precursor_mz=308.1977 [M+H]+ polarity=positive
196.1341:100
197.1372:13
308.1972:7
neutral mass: 307.1896
formula: C16H25N3O3
fragments: 196.1341 C11H18NO2+
smiles: CCCc1noc(CN2C(C(=O)OC)CC3CCCCC32)n1
instrument: Bruker timsTOF Pro 2
collision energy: 20 eV
ccs: 173.3
